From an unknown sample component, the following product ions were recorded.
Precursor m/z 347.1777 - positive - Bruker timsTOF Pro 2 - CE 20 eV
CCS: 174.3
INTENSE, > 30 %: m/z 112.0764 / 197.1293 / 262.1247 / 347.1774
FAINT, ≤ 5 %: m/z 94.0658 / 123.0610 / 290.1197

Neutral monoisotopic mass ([M+H]+): 347.1777 - 1.0073 = 346.1704 Da
Within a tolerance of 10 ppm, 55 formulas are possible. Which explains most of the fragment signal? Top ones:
C16H24F2N2O4 0.0 ppm, 100%
C12H23FN8OS +1.3 ppm, 100%
C11H22N8O5 -2.6 ppm, 100%
C19H23FN2O3 +3.3 ppm, 100%
C14H24ClFN6O +5.8 ppm, 100%
Product-ion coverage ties C19H23FN2O3 with C11H22N8O5; formula assigned as C19H23FN2O3 (+3.3 ppm, RDBE 9).
Annotated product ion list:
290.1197 C16H17FNO3+, loss of C3H7N
262.1247 C15H17FNO2+, loss of C4H7NO
112.0764 C6H10NO+, loss of C13H14FNO2
Substructures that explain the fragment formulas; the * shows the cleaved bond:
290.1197 *C(=O)C1CC2OCCC2N1C(=O)CCc1ccccc1F
262.1247 *C1CC2OCCC2N1C(=O)CCc1ccccc1F
Spectrum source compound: O=C(NC1CC1)C1CC2OCCC2N1C(=O)CCc1ccccc1F, C19H23FN2O3.
